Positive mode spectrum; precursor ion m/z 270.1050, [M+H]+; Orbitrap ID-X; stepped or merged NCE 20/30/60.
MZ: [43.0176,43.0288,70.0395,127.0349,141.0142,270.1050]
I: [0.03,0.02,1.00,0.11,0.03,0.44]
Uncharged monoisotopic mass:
269.0976
Formula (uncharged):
C12H13F2N3O2
Which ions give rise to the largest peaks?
141.0142 C7H3F2O+, 127.0349 C7H5F2+, 70.0395 C2H4N3+, 43.0176 C2H3O+
What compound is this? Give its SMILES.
CC(O)C(O)(Cn1cncn1)c1ccc(F)cc1F
